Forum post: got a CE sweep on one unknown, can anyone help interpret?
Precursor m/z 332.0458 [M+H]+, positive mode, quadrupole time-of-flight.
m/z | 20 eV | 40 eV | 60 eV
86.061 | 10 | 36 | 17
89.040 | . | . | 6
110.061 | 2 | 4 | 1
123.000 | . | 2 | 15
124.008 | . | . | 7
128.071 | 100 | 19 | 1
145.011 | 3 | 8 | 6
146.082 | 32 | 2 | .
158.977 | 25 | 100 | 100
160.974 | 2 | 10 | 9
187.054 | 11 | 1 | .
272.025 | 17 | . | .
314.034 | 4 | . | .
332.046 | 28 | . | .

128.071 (C6H10NO2+) dominates at low energy and 158.977 (C7H5Cl2+) at high energy.
What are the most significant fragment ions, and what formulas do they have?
272.025 C12H12Cl2NO2+, 158.977 C7H5Cl2+, 146.082 C6H12NO3+, 128.071 C6H10NO2+, 123.000 C7H4Cl+, 86.061 C4H8NO+
State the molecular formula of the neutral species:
C14H15Cl2NO4
Candidate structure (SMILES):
c1(Cl)ccc(Cl)c(CC(=O)N2CCOC(CC(=O)O)C2)c1
Q: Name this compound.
2-{4-[2-(2,5-dichlorophenyl)acetyl]morpholin-2-yl}acetic acid
